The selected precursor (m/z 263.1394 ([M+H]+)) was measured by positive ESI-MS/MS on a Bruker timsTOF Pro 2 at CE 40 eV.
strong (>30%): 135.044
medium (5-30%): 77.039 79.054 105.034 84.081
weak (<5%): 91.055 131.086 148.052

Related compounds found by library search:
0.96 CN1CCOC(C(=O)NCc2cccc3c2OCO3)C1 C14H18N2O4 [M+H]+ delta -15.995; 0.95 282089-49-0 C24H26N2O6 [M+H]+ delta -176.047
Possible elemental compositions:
C14H18N2O3 (+1.5 ppm), C12H23O4P (-4.9 ppm), C9H18F4N2O2 (+6.4 ppm), C14H18F4 (-8.9 ppm); 13 CHNOPSFCl formulas within 10 ppm
Based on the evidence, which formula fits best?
C14H18N2O3
Write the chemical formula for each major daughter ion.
135.044 C8H7O2+; 79.054 C6H7+; 77.039 C6H5+
What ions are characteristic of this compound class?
91.055 = benzyl/tropylium, 77.039 = phenyl
Present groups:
amide, secondary amine, benzene ring
Structure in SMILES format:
O=C(CNCC1CC1)NCc1cccc2c1OCO2
Name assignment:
N-[(1,3-dioxaindan-4-yl)methyl]-2-[(cyclopropylmethyl)amino]acetamide
